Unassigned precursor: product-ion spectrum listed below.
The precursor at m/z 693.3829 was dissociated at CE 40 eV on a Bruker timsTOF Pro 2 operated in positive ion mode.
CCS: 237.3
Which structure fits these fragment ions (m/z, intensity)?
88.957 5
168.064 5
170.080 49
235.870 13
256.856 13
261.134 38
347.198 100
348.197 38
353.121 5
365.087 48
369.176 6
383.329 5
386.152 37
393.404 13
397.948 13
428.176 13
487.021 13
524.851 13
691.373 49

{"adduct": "[2M+H]+", "neutral_mass": "346.1893", "precursor_ion": "C38H53N4O8+", "fragments": "347.198 C19H27N2O4+, 170.080 C8H12NO3+, 168.064 C8H10NO3+", "formula": "C19H26N2O4", "groups": "amide; lactam; alcohol; methoxy; benzene ring", "smiles": "COc1ccc2c(c1)N(C(=O)CN1CCCCC(O)C1=O)CCCC2"}
